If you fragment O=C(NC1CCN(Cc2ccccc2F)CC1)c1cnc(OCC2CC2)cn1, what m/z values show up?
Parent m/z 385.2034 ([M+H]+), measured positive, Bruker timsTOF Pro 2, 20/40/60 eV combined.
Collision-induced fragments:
LOW	83.030
MID	331.158 [C17H20FN4O2+]
HIGH	109.045 [C7H6F+]	192.119 [C12H15FN+]	385.205 [C21H26FN4O2+]
